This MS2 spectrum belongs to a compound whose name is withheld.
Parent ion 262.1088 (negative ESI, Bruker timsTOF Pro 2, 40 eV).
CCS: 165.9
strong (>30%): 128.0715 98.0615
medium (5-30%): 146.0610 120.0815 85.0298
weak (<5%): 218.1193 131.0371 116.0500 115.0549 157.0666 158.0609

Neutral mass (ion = [M-H]-): 262.1088 + 1.0073 = 263.1161 Da.
Got 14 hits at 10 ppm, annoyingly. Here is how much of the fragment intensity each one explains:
C14H17NO4 +1.2 ppm, 100%
C8H18N5O3P +5.1 ppm, 97%
C7H14FN7O3 +7.1 ppm, 100%
C12H14FN5O -8.2 ppm, 98%
Coverage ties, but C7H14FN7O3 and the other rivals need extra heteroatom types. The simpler C14H17NO4 is right (+1.2 ppm; RDBE 7).
Working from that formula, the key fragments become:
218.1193 C13H16NO2-, loss of carbon dioxide (CO2)
146.0610 C9H8NO-, loss of C5H8O3
128.0715 C6H10NO2-, loss of C8H6O2
120.0815 C8H10N-, loss of C6H6O4
116.0500 C8H6N-, loss of C6H10O4
98.0615 C5H8NO-, loss of C9H8O3
85.0298 C4H5O2-, loss of C10H11NO2
Substructure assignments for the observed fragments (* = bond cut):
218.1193 *c1cccc(N(C)C(=O)C2CCOC2)c1C
128.0715 *N(C)C(=O)C1CCOC1
120.0815 *c1cccc(N(*)C)c1C
116.0500 *c1cccc(N(*)C)c1C
Correct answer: Cc1c(C(=O)O)cccc1N(C)C(=O)C1CCOC1 with formula C14H17NO4
